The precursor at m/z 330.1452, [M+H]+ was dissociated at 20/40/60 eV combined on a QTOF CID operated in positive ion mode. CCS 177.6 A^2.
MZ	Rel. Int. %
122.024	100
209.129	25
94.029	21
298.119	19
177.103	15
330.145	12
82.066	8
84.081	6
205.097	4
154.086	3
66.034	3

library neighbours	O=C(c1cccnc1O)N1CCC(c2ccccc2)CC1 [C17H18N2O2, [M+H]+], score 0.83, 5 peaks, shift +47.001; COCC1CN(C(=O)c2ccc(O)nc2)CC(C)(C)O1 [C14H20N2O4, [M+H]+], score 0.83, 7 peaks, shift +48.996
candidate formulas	C17H19N3O4 (+1.1 ppm), C14H20FN3O5 (-2.4 ppm), C15H16FN7O (-6.4 ppm), C14H23N3O4S (-9.1 ppm); 48 CHNOPSFCl formulas within 10 ppm
formula	C17H19N3O4
fragments	298.119 C16H16N3O3+; 209.129 C11H17N2O2+; 205.097 C11H13N2O2+; 177.103 C10H13N2O+; 122.024 C6H4NO2+; 94.029 C5H4NO+; 84.081 C5H10N+; 82.066 C5H8N+
diagnostic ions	84.081 = tetrahydropyridinium (piperidine type)
smiles	COC(=O)c1cccn1C1CCN(C(=O)c2ccc(O)nc2)CC1
name	methyl 1-[1-(6-hydroxypyridine-3-carbonyl)piperidin-4-yl]-1H-pyrrole-2-carboxylate
